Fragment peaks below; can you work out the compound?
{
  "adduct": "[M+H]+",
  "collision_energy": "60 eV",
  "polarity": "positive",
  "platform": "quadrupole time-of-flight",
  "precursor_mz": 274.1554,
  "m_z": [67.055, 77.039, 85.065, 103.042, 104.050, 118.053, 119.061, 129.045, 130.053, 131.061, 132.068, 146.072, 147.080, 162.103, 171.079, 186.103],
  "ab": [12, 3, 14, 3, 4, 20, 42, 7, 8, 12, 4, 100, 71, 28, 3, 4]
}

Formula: C15H19N3O2
Smiles: n1c(N(C)C(=O)C2CCC(C)O2)n(C)c2ccccc12
